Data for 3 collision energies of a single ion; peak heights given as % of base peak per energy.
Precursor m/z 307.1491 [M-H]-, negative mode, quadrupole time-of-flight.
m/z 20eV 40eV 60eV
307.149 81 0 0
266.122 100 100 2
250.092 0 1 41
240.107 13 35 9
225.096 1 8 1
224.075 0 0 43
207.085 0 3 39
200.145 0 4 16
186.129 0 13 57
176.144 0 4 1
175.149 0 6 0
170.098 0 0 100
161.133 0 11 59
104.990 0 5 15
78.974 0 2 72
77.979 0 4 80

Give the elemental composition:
C16H24N2O2S
Output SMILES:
c1c(C(C)(C)C)cc(C)c(S(=O)(=O)NC(C)CC#N)c1C
Assigned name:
4-tert-butyl-N-(1-cyanopropan-2-yl)-2,6-dimethylbenzene-1-sulfonamide
